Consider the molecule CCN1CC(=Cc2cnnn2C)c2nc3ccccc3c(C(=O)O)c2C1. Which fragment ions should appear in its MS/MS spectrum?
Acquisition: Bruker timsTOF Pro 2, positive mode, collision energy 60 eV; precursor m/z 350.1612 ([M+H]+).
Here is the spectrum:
207.092:999 180.082:548 206.085:489 205.078:427 167.073:353 217.077:343 192.075:316 218.084:311
CCS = 189.9
